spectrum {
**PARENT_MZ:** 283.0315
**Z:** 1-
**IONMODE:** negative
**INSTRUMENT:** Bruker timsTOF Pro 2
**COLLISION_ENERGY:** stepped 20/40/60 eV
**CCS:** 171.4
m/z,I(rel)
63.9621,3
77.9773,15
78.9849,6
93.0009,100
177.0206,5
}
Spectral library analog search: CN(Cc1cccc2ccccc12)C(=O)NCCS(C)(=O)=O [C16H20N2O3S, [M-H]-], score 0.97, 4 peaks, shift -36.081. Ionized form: [M-H]-. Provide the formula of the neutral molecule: C12H13ClN2O2S. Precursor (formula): C12H12ClN2O2S-. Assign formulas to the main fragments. 177.0206 C9H6ClN2-, 93.0009 C2H5O2S-, 78.9849 CH3O2S-. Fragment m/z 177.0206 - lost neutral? C3H6O2S. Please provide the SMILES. CS(=O)(=O)CCNc1ccnc2ccc(Cl)cc12. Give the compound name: 6-chloro-N-(2-methanesulfonylethyl)quinolin-4-amine.
